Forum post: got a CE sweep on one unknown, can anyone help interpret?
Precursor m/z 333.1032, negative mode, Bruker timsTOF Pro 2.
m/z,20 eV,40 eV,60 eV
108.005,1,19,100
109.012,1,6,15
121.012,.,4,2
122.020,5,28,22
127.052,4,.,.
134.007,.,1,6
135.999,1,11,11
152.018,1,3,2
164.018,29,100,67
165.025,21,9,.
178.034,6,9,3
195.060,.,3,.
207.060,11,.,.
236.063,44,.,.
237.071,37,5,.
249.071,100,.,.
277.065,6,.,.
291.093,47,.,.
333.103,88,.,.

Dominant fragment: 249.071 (C12H13N2O2S-) at low energy, 108.005 (C6H4S-) at high energy.
Q: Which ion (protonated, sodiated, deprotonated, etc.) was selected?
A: [M-H]-
Q: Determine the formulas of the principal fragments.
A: 291.093 C13H15N4O2S-, 249.071 C12H13N2O2S-, 237.071 C11H13N2O2S-, 236.063 C11H12N2O2S-, 207.060 C10H11N2OS-, 164.018 C8H6NOS-, 122.020 C7H6S-, 109.012 C6H5S-
Q: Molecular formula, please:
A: C15H18N4O3S
Q: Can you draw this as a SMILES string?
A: CC(=O)NCCNC(=O)c1ccc(SCc2nc(C)no2)cc1
Q: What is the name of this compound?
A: N-{2-[(4-{[(3-methyl-1,2,4-oxadiazol-5-yl)methyl]sulfanyl}phenyl)formamido]ethyl}acetamide
